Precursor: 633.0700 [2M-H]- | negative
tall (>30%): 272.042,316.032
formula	C12H15NO5S2
fragments	316.032 C12H14NO5S2-; 272.042 C11H14NO3S2-
smiles	CCN(C(=O)c1ccc(C(=O)O)s1)C1CCS(=O)(=O)C1
instrument	Bruker timsTOF Pro 2
collision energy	20 eV
ccs	236.3
